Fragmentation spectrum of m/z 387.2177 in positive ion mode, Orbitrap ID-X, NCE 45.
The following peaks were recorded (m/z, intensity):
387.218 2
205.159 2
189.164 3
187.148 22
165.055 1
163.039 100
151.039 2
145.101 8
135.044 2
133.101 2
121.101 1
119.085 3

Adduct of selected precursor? [M+H-H2O]+
MolecularFormula: C23H32O6
Assigned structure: CC1CCC2C(C)(C)C(O)C(O)CC2(C)C12Cc1c(O)cc(CO)c(C=O)c1O2
